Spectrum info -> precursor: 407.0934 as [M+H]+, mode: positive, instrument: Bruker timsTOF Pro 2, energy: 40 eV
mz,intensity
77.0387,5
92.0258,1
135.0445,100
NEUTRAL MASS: 406.0851
FORMULA: C20H20Cl2N2O3
PRECURSOR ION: C20H21Cl2N2O3+
FRAGMENTS: 135.0445 C8H7O2+; 77.0387 C6H5+
DIAGNOSTIC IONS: 135.0445 = methylenedioxybenzyl or methoxybenzoyl, 77.0387 = phenyl
GROUPS: amide, methoxy, benzene ring, aryl chloride
SMILES: COc1ccccc1C(=O)N1CCCN(C(=O)c2ccc(Cl)cc2Cl)CC1
